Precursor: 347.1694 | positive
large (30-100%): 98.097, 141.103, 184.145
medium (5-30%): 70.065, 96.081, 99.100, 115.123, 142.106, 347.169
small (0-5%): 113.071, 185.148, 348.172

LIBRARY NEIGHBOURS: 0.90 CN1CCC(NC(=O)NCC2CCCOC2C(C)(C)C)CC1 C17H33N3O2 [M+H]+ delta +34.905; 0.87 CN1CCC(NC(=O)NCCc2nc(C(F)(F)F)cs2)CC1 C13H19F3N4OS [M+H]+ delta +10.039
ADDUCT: [M+H]+
CANDIDATE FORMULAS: C14H28F2O5S (-1.2 ppm), C15H21F3N4O2 (+1.3 ppm), C16H26O8 (-1.9 ppm), C13H26N6OS2 (+3.4 ppm), C20H26O3S (+5.4 ppm); 59 CHNOPSFCl formulas within 10 ppm
FORMULA: C15H21F3N4O2
NAME: 3-(1-methylpiperidin-4-yl)-1-(2-{[5-(trifluoromethyl)pyridin-2-yl]oxy}ethyl)urea
SMILES: N(CCOc1ccc(C(F)(F)F)cn1)C(=O)NC1CCN(C)CC1
INSTRUMENT: Bruker timsTOF Pro 2
COLLISION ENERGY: 20/40/60 eV combined
CCS: 178.9
